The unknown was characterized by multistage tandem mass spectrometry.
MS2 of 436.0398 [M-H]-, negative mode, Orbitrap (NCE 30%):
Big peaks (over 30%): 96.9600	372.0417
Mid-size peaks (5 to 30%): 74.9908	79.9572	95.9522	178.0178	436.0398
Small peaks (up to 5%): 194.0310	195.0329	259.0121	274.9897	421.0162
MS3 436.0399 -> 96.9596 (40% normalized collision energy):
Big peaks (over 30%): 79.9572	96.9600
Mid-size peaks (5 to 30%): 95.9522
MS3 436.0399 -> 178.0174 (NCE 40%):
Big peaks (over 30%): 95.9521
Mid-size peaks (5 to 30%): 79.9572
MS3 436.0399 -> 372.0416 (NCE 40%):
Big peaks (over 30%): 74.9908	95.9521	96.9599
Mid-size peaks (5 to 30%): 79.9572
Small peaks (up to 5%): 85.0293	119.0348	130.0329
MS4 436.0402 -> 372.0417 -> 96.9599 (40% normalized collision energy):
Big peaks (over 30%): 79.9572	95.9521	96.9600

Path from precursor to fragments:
C12H22NO10S3- -(C12H21NO6S2)-> HO4S-
C12H22NO10S3- -(C7H14O6S2)-> C5H8NO4S-
C12H22NO10S3- -(CH4OS)-> C11H18NO9S2- -(C11H17NO5S)-> HO4S-
formula	C12H23NO10S3
class	Organooxygen compounds / Carbohydrates and carbohydrate conjugates
np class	Amino acids and Peptides > Amino acid glycosides
smiles	C[S+]([O-])CCCCC(=NOS(=O)(=O)O)SC1OC(CO)C(O)C(O)C1O
name	Glucoraphanin
main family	Brassicaceae
